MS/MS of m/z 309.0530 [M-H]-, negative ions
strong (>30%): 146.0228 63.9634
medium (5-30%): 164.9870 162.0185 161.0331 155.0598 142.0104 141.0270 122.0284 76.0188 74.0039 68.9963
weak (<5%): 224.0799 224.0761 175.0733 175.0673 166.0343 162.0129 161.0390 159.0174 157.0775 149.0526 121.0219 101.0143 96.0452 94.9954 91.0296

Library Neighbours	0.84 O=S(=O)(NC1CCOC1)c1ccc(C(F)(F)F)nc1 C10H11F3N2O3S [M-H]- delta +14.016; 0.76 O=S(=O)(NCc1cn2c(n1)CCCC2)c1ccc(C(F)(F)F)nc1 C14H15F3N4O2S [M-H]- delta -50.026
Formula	C11H13F3N2O3S
Precursor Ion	C11H12F3N2O3S-
Fragments	164.9870 C5H2F3NS-; 146.0228 C6H3F3N-; 122.0284 C3H8NO2S-; 76.0188 C5H2N-; 74.0039 C5N-; 68.9963 CF3-; 63.9634 O2S-
Groups	sulfonamide, pyridine, trifluoromethyl
Smiles	O=S(=O)(NC1CCCOC1)c1ccc(C(F)(F)F)nc1
Instrument	Bruker timsTOF Pro 2
Collision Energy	60 eV
Ccs	162.4
